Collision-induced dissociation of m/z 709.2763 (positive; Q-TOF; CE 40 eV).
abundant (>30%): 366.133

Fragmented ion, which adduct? [2M+Na]+. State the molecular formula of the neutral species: C20H17N5O. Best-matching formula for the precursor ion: C40H34N10NaO2+. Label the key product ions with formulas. 366.133 C20H17N5NaO+.
